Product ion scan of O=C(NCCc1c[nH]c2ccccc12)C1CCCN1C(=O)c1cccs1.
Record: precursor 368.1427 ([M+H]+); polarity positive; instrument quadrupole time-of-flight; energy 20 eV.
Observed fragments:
Dominant [>30%]: 180.048 [C9H10NOS+]	208.043 [C10H10NO2S+] | Intermediate [5-30%]: 110.991 [C5H3OS+] | Minor [<5%]: 368.143 [C20H22N3O2S+]
Collision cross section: 180.3
